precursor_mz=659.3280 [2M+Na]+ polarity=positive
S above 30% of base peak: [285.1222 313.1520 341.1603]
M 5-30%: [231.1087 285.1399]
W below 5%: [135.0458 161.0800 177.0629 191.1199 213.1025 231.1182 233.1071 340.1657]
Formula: C16H22N4O3
Groups: carboxylic acid, amide
Name: (3S,4R)-3-(4-cyclopropyl-1H-1,2,3-triazol-1-yl)-4-(2-cyclopropylacetamido)cyclopentane-1-carboxylic acid
Smiles: C1C(C(=O)O)CC(n2cc(C3CC3)nn2)C1NC(=O)CC1CC1
Instrument: Bruker timsTOF Pro 2
Collision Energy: 60 eV
Ccs: 251.9
